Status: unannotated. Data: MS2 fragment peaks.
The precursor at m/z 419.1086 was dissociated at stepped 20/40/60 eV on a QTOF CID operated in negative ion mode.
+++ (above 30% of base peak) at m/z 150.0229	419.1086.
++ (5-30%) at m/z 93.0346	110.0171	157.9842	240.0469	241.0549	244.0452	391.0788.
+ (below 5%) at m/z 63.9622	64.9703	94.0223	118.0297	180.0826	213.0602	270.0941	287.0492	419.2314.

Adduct [M-H]- -> M = 419.1086 + 1.0073 = 420.1159 Da
Mass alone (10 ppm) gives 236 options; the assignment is C20H21FN2O5S, error +0.8 ppm, RDBE 11.
Working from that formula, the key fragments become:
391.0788 C18H16FN2O5S-, loss of ethylene (C2H4)
240.0469 C14H7FNO2-, loss of C6H13NO3S
157.9842 C6H3FO2S-, loss of C14H17N2O3
150.0229 C4H8NO3S-, loss of C16H12FNO2
93.0346 C6H5O-, loss of C14H15FN2O4S
Candidate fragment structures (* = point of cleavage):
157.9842 *c1ccc(F)c(S(*)(=O)=O)c1
150.0229 *S(=O)(=O)N1CCOCC1
93.0346 *Oc1ccccc1*
The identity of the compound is O=C(NC1CCOc2ccccc21)c1ccc(F)c(S(=O)(=O)N2CCOCC2)c1, formula C20H21FN2O5S.
